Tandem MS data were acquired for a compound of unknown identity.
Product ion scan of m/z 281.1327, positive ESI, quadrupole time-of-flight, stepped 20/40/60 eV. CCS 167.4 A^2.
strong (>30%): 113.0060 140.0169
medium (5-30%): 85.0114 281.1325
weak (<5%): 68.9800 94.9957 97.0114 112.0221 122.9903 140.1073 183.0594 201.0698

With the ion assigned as [M+H]+, the free molecule has mass 281.1327 - 1.0073 = 280.1254.
Mass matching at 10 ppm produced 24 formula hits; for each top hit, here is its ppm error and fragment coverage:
C11H21FN2O3S -1.0 ppm, 35%
C12H25O3PS -2.8 ppm, 31%
C14H20N2O2S +3.1 ppm, 100%
C7H17FN8OS +8.6 ppm, 97%
Top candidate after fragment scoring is C14H20N2O2S at +3.1 ppm with RDBE 6.
Fragment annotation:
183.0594 C8H11N2OS+, loss of C6H10O
140.0169 C6H6NOS+, loss of C8H15NO
113.0060 C5H5OS+, loss of C9H16N2O
97.0114 C5H5S+, loss of C9H16N2O2
85.0114 C4H5S+, loss of C10H16N2O2
Suggested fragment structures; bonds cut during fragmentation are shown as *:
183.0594 *CCN(*)Cc1cc(C(N)=O)cs1
140.0169 *Cc1cc(C(N)=O)cs1
113.0060 *C(=O)c1csc(*)c1
97.0114 *Cc1cc(*)cs1
Output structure NC(=O)c1csc(CN2CCOCC23CCCC3)c1, formula C14H20N2O2S.
